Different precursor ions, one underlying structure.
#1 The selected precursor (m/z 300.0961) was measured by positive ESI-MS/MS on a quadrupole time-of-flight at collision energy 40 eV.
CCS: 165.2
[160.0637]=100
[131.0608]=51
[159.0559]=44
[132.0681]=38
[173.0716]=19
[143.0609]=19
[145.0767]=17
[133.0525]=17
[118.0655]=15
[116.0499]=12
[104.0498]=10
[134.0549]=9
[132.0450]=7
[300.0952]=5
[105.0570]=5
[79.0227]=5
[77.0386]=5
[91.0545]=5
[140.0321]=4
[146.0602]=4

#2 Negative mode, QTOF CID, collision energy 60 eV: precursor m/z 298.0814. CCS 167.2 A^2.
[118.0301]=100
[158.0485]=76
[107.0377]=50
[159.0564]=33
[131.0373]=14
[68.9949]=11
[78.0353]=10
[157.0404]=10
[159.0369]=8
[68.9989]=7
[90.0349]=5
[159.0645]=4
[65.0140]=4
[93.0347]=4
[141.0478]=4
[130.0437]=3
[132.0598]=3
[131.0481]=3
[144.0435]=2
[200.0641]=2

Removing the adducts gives 299.0888 from 300.0961 as [M+H]+; 299.0887 from 298.0814 as [M-H]-.
formula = C13H12F3N3O2
fragments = from the [M-H]- precursor, 159.0564 C9H7N2O-, 158.0485 C9H6N2O-, 131.0373 C8H5NO-, 118.0301 C7H4NO-, 68.9949 CF3-
smiles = O=C(COc1ccc(-n2cccn2)cc1)NCC(F)(F)F
